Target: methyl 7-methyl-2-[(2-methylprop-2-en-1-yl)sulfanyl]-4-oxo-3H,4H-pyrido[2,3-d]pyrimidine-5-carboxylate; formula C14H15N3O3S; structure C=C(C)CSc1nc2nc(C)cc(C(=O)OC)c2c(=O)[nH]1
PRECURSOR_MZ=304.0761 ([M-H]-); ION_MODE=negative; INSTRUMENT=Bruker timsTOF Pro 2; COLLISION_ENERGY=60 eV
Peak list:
- 186.031	27 [C9H4N3O2-]
- 176.032	6
- 176.026	5
- 174.030	4 [C8H4N3O2-]
- 163.021	100
- 136.010	16
- 130.041	19 [C7H4N3-]
- 103.029	6
